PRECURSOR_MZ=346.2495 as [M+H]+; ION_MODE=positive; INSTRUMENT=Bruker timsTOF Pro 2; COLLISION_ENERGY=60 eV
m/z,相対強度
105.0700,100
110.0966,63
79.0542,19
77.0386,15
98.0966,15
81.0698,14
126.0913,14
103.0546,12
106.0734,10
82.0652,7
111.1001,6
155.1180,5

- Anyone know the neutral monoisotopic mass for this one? 345.2416
- What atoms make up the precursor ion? C20H32N3O2+
- Product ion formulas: 110.0966 C7H12N+; 105.0700 C8H9+; 79.0542 C6H7+
- What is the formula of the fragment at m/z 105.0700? C8H9+
- Seeing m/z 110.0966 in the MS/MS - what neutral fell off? C13H20N2O2
- Which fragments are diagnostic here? 77.0386 = phenyl
- Formula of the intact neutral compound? C20H31N3O2
- Sum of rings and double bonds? 7
- Anyone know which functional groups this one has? amide, tertiary amine, benzene ring, piperidine, morpholine
- Resolved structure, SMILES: CC(NC(=O)CN1CCCCC1CN1CCOCC1)c1ccccc1
- So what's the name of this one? 2-{2-[(morpholin-4-yl)methyl]piperidin-1-yl}-N-(1-phenylethyl)acetamide
